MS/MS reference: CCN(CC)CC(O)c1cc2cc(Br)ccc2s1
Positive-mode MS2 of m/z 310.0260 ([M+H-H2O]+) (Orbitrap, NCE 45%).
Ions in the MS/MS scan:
m/z, RelativeIntensity, annotation
56.0492, 167, C3H6N+
86.0958, 187, 
160.0337, 999, C10H8S+
224.9374, 157, C9H6BrS+
238.9529, 329, C10H8BrS+
265.9644, 179, C11H9BrNS+
280.9871, 529, C12H12BrNS+
310.0263, 349, C14H17BrNS+
